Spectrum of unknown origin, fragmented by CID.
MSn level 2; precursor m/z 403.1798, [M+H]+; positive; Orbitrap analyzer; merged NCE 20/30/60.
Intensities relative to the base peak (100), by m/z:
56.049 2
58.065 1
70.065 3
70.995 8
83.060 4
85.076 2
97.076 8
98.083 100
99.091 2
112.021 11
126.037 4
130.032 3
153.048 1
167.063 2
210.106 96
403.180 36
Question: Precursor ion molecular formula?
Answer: C20H27N4O3S+
Question: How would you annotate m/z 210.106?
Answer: C10H16N3S+
Question: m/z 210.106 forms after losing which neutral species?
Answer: C10H11NO3
Question: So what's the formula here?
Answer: C20H26N4O3S
Question: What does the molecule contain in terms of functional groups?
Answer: ester, amide, tertiary amine, benzene ring, piperazine, thiazole
Question: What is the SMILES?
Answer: CCOC(=O)c1ccccc1NC(=O)CN1CCN(Cc2csc(C)n2)CC1
